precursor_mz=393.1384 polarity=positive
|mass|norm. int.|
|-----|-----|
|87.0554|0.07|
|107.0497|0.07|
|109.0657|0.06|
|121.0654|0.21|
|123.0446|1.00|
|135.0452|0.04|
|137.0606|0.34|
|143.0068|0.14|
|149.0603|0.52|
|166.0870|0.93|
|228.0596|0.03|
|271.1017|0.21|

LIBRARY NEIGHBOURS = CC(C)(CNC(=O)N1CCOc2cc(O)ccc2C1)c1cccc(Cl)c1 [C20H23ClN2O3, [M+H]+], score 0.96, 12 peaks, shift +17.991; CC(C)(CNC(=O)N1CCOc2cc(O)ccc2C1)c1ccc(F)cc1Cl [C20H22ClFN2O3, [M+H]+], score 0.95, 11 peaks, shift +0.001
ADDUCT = [M+H]+
CANDIDATE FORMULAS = C15H26Cl2N6S (-1.4 ppm), C20H22ClFN2O3 (+2.1 ppm), C15H25N2O8P (-9.5 ppm), C24H16N4O2 (+9.7 ppm); 151 CHNOPSFCl formulas within 10 ppm
FORMULA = C20H22ClFN2O3
RDBE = 10
SMILES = CC(C)(CNC(=O)N1CCOc2cc(O)ccc2C1)c1cccc(Cl)c1F
INSTRUMENT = Bruker timsTOF Pro 2
COLLISION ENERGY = 40 eV
CCS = 180.9
